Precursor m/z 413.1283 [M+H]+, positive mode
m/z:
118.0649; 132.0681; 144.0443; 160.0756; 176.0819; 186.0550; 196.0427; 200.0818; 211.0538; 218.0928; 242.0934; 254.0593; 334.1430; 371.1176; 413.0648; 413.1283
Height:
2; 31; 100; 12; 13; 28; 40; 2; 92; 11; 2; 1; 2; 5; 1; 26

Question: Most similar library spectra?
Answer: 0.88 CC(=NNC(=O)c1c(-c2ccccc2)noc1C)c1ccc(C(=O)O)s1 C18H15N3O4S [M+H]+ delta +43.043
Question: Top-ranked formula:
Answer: C20H20N4O4S
Question: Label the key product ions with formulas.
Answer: 211.0538 C9H11N2O2S+; 196.0427 C9H10NO2S+; 186.0550 C11H8NO2+; 144.0443 C9H6NO+; 132.0681 C8H8N2+
Question: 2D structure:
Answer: CC(=NNC(=O)c1c(-c2ccccc2)noc1C)c1ccc(NS(C)(=O)=O)cc1
Question: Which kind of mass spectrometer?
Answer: Orbitrap ID-X
Question: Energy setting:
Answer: NCE 30
